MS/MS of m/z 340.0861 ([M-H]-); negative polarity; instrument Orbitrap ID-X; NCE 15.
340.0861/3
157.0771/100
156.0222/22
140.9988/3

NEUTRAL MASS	341.0931
FORMULA	C18H16ClN3O2
FRAGMENTS	157.0771 C10H9N2-; 156.0222 C7H7ClNO-
CLASS	Organoheterocyclic compounds > Quinolines and derivatives
SMILES	COc1ccc(Cl)cc1NC(=O)Nc1cc(C)nc2ccccc12
